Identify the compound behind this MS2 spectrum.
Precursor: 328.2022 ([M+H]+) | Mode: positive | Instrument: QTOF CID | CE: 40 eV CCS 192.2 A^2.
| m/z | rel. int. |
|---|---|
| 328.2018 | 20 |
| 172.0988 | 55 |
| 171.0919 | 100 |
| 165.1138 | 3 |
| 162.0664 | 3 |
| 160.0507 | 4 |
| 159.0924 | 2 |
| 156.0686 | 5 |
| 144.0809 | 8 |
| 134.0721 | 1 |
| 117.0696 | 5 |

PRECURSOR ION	C19H26N3O2+
FRAGMENTS	172.0988 C11H12N2+; 171.0919 C11H11N2+; 156.0686 C10H8N2+; 144.0809 C10H10N+; 117.0696 C9H9+
FORMULA	C19H25N3O2
RDBE	9
GROUPS	tertiary amine, benzene ring, morpholine, imidazole
SMILES	Cc1cc(-n2ccnc2)ccc1CN1CCOC(C2CCCO2)C1
NAME	4-{[4-(1H-imidazol-1-yl)-2-methylphenyl]methyl}-2-(oxolan-2-yl)morpholine
